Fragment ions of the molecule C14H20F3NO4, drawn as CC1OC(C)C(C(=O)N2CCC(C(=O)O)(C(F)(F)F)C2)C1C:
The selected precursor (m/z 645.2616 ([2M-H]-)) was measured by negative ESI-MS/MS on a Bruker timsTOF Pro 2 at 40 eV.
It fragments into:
98.042:8 118.047:2 139.076:21 156.103:3 159.083:7 214.105:4 238.125:4 258.131:52 278.137:100
Collision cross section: 239.2
